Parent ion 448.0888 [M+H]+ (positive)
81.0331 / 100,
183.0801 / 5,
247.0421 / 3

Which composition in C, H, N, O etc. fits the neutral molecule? C21H21NO6S2
Ion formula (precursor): C21H22NO6S2+
Proposed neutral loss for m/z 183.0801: C8H11NO5S2
Report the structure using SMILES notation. COc1ccc(-c2ccc(S(=O)(=O)N3CC(S(=O)(=O)Cc4ccco4)C3)cc2)cc1
Which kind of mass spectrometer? Orbitrap ID-X
Which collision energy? 20% (normalized)
